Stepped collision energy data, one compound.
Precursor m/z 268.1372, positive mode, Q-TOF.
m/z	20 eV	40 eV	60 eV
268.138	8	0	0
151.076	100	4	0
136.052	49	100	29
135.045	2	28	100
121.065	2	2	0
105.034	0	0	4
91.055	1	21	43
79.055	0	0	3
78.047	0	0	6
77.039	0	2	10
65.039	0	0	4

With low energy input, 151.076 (C9H11O2+) is the prominent product ion; with high energy input, 135.045 (C8H7O2+) is.
Give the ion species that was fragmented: [M+H]+. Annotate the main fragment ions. 151.076 C9H11O2+; 136.052 C8H8O2+; 135.045 C8H7O2+; 91.055 C7H7+. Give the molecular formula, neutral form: C14H21NO2S. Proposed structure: COc1cccc(CNC2CCSCC2)c1OC.
